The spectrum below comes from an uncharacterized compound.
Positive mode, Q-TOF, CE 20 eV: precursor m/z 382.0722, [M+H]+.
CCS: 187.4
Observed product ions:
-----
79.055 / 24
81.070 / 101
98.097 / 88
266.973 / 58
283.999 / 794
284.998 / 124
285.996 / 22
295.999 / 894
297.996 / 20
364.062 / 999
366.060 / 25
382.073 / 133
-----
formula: C17H17Cl2N3O3
smiles: c1(Oc2ccc(C(=O)N3CCC(C)(O)CC3)nn2)cccc(Cl)c1Cl
